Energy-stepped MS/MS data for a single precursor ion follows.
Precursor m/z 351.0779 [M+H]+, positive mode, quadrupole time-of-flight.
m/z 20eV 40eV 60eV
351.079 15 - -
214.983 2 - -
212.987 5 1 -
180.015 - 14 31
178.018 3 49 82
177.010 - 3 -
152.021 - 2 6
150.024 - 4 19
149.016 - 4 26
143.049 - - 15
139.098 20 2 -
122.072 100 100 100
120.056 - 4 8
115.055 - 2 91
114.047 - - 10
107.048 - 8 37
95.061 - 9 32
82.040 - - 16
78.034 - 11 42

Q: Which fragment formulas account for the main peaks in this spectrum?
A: 150.024 C9H7Cl+; 149.016 C9H6Cl+; 143.049 C10H7O+; 139.098 C6H11N4+; 122.072 C6H8N3+; 115.055 C9H7+; 107.048 C7H7O+; 82.040 C3H4N3+
Q: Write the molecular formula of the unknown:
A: C16H16Cl2N4O
Q: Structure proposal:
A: O=C(NC1(c2nnc[nH]2)CCC1)C1CC1c1ccc(Cl)c(Cl)c1
